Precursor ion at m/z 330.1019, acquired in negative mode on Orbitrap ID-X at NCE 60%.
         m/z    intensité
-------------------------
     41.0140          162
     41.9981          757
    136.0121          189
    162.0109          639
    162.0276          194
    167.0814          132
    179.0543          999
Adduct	[M-H]-
Formula	C17H18ClN3O2
Precursor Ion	C17H17ClN3O2-
Smiles	NC(=O)C1(NC(=O)c2ccc(Cl)c3ncccc23)CCCCC1
Name	N-(1-carbamoylcyclohexyl)-8-chloroquinoline-5-carboxamide
